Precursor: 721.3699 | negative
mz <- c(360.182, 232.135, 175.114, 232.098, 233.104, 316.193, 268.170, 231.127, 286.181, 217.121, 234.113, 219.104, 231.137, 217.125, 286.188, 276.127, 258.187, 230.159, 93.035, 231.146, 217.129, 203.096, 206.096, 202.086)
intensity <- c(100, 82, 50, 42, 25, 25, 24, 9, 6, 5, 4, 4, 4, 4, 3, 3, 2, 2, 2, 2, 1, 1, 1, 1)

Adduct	[2M-H]-
Formula	C20H27NO5
Smiles	O=C(O)CN(C(=O)c1cccc(OC2CCCCC2)c1)C1CCOCC1
Name	2-{1-[3-(cyclohexyloxy)phenyl]-N-(oxan-4-yl)formamido}acetic acid
Instrument	Bruker timsTOF Pro 2
Collision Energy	60 eV
Ccs	265.9
